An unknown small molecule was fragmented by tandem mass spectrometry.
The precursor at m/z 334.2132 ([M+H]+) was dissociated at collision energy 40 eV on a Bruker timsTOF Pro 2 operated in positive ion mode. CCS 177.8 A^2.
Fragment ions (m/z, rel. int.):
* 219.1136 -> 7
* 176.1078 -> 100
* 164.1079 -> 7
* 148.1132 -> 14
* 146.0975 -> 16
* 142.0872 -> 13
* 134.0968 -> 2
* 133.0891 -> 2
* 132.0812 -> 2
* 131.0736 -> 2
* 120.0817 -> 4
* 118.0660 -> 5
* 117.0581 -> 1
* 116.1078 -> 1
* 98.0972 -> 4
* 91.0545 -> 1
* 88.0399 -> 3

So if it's [M+H]+, the molecule itself is 334.2132 - 1.0073 = 333.2059 Da.
Only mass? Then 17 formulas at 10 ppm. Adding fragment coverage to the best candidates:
C18H27N3O3 +2.0 ppm, 97%
C12H28N7O2P +5.1 ppm, 29%
C16H24FN7 -5.4 ppm, 29%
C11H24FN9O2 +6.7 ppm, 34%
On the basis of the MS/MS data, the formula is C18H27N3O3 (+2.0 ppm; 7 rings and double bonds).
Fragment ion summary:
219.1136 C12H15N2O2+, loss of C6H13NO
176.1078 C11H14NO+, loss of C7H14N2O2
164.1079 C10H14NO+, loss of C8H14N2O2
148.1132 C10H14N+, loss of C8H14N2O3
146.0975 C10H12N+, loss of C8H16N2O3
142.0872 C7H12NO2+, loss of C11H16N2O
118.0660 C8H8N+, loss of C10H20N2O3
Fragment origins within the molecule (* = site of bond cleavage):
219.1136 *C(=O)NCc1ccccc1N1CCOCC1
176.1078 *Cc1ccccc1N1CCOCC1
164.1079 *c1ccccc1N1CCOCC1
142.0872 *C(=O)N1CCCC(CO)C1
Identified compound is 3-(hydroxymethyl)-N-{[2-(morpholin-4-yl)phenyl]methyl}piperidine-1-carboxamide; C18H27N3O3; O=C(NCc1ccccc1N1CCOCC1)N1CCCC(CO)C1
